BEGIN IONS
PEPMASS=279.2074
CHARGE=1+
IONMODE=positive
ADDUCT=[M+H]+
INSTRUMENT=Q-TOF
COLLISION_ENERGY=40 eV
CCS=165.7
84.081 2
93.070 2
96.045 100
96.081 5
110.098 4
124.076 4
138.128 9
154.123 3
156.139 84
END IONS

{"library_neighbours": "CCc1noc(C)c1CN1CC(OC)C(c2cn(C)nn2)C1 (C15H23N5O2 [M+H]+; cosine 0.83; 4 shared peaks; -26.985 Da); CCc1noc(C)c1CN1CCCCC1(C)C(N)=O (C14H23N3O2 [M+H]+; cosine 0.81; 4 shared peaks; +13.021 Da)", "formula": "C16H26N2O2", "fragments": "156.139 C9H18NO+; 138.128 C9H16N+; 96.045 C5H6NO+", "groups": "tertiary amine, piperidine", "smiles": "CCc1noc(C)c1CN1CCCC2(CCCCO2)C1"}
